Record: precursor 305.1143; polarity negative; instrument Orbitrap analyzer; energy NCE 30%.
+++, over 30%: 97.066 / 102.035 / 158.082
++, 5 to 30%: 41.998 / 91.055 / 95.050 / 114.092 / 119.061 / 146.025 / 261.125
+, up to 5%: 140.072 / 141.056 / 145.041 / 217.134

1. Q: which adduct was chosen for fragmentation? [M-H]-
2. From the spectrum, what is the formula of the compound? C15H18N2O5
3. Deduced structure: N(N=Cc1ccccc1C(=O)O)C(=O)CCCCCC(=O)O
4. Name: IDE1
